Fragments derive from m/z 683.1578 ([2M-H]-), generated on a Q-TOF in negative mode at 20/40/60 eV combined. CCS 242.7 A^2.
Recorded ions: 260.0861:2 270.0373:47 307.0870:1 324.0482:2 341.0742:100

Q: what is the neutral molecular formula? C13H18N4O3S2
Key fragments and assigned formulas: 270.0373 C10H12N3O2S2-
Give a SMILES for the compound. O=C(N)CCSc1nc2cc(S(N)(=O)=O)ccc2n1CCC
Name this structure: 3-[(1-propyl-5-sulfamoyl-1H-1,3-benzodiazol-2-yl)sulfanyl]propanamide
